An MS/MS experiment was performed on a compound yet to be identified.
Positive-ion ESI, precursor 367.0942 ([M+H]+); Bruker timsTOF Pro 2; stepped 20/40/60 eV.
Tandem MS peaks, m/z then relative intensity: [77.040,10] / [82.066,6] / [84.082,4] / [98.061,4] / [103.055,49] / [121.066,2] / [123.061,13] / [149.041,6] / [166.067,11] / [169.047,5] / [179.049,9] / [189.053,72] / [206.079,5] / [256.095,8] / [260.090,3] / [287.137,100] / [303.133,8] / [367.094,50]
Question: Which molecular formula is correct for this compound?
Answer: C14H17F3N2O4S
Question: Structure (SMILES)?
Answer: c1ccc(CCNC(=O)C2CCN(C)S2(=O)=O)c(OC(F)(F)F)c1
